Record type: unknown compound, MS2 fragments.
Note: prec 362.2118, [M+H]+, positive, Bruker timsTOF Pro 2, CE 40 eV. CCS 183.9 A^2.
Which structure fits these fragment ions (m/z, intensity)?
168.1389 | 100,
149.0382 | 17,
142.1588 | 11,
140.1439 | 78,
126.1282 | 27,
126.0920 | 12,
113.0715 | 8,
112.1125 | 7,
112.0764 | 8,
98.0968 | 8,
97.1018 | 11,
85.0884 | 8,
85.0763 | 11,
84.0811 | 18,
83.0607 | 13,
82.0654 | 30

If [M+H]+ is correct, the neutral compound is 362.2118 - 1.0073 = 361.2045 Da.
Accurate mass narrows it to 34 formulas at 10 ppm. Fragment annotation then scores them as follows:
C14H25F2N7O2 +2.1 ppm, 97%
C16H31N3O4S +2.8 ppm, 97%
C17H24FN7O +5.2 ppm, 97%
Coverage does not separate C16H31N3O4S from C14H25F2N7O2; the formula is C16H31N3O4S (+2.8 ppm, RDBE 3).
Subformula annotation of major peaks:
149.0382 C4H9N2O2S+, loss of C12H23NO2
140.1439 C9H18N+, loss of C7H14N2O4S
126.1282 C8H16N+, loss of C8H16N2O4S
84.0811 C5H10N+, loss of C11H22N2O4S; tetrahydropyridinium (piperidine type)
82.0654 C5H8N+, loss of C11H24N2O4S
Everything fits CCOC(=O)N1CCN(S(=O)(=O)N2CCC(C(C)(C)C)CC2)CC1, a C16H31N3O4S molecule.
